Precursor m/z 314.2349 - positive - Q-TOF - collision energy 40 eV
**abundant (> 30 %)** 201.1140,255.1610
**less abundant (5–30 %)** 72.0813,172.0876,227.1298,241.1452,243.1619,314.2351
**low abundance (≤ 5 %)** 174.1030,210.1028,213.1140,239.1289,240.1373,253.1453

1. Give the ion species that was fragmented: [M+H]+
2. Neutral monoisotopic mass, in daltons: 313.2266
3. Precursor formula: C18H28N5+
4. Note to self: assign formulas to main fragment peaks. 255.1610 C15H19N4+, 227.1298 C13H15N4+, 201.1140 C11H13N4+, 172.0876 C10H10N3+, 72.0813 C4H10N+
5. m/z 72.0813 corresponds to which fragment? C4H10N+
6. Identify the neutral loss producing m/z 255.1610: C3H9N
7. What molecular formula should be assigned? C18H27N5
8. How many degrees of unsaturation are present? 8
9. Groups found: tertiary amine, aniline nitrogen, benzene ring, pyrrolidine, pyrimidine
10. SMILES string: CCN(C)CC1CCN(c2nc(N(C)C)c3ccccc3n2)C1
